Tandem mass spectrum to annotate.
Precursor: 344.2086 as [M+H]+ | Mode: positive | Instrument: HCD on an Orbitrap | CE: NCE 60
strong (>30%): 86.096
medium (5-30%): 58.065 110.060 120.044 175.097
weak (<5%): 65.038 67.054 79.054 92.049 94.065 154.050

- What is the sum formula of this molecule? C18H25N5O2
- Proposed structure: C12COCC1(CN(CC)CC)CN(C(=O)c1nnn3ccccc13)C2
